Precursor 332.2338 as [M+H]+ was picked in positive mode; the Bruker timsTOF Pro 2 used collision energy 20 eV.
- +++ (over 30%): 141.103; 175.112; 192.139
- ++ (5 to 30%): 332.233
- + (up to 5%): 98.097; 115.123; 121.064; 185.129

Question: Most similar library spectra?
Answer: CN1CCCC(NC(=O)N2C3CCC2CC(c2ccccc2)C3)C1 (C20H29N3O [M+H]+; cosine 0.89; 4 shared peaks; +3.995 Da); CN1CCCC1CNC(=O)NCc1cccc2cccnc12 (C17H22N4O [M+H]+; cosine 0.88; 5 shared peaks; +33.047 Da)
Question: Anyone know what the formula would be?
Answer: C19H29N3O2
Question: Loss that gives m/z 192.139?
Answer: C7H12N2O
Question: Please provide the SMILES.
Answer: COc1ccc(C2(CNC(=O)NCC3CCNCC3)CCC2)cc1
Question: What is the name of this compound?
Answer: 3-{[1-(4-methoxyphenyl)cyclobutyl]methyl}-1-[(piperidin-4-yl)methyl]urea
